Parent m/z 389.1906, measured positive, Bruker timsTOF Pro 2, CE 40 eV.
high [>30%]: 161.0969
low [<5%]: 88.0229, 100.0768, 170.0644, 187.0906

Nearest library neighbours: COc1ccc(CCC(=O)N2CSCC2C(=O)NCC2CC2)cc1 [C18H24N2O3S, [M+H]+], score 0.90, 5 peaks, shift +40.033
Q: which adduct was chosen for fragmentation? [M+H]+
Possible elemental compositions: C21H28N2O3S (+3.2 ppm), C19H30FO5P (+4.7 ppm), C18H30ClFN4S (-7.9 ppm), C19H27F3N2OS (+9.5 ppm), C15H25FN6O5 (-9.6 ppm); 92 CHNOPSFCl formulas within 10 ppm
Top-ranked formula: C21H28N2O3S
Exercise: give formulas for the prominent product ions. 187.0906 C8H15N2OS+, 161.0969 C11H13O+, 100.0768 C5H10NO+, 88.0229 C3H6NS+
What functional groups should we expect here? amide; methoxy; thioether; benzene ring
Candidate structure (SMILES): COc1ccc2c(c1)CCCC2CC(=O)N1CSCC1C(=O)NCC1CC1
What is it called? N-(cyclopropylmethyl)-3-[2-(6-methoxy-1,2,3,4-tetrahydronaphthalen-1-yl)acetyl]-1,3-thiazolidine-4-carboxamide
